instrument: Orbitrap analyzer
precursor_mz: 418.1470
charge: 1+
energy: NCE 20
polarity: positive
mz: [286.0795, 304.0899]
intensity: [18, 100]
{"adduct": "[M+H]+", "neutral_mass": "417.1401", "candidate_formulas": "C13H24FN3O11 (+0.6 ppm), C23H17F2N5O (-0.9 ppm), C15H19ClF3N9 (-1.6 ppm), C13H23F3N5O5P (+2.0 ppm), C19H29Cl2N3OS (-2.7 ppm); 75 CHNOPSFCl formulas within 5 ppm", "formula": "C23H17F2N5O", "fragments": "286.0795 C15H10F2N3O+", "smiles": "Cc1ccc(-c2cc(C(F)F)n3ncc(C(=O)n4c(C)nc5ccccc54)c3n2)cc1"}
